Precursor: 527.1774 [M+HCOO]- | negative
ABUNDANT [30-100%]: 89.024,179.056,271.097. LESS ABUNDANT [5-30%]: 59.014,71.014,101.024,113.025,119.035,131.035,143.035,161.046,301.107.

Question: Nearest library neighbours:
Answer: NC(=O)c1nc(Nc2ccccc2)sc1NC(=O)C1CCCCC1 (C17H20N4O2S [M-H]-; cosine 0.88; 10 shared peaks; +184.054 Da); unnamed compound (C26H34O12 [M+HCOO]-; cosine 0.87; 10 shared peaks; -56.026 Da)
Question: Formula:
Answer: C23H30O11
Question: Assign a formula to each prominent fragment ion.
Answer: 271.097 C16H15O4-, 179.056 C6H11O6-, 161.046 C6H9O5-, 119.035 C4H7O4-, 89.024 C3H5O3-
Question: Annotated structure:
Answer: COc1cc(C(CO)C(OC2OC(CO)C(O)C(O)C2O)c2ccc(O)c(OC)c2)ccc1O
Question: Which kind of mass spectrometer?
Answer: Orbitrap ID-X
Question: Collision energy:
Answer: NCE 20
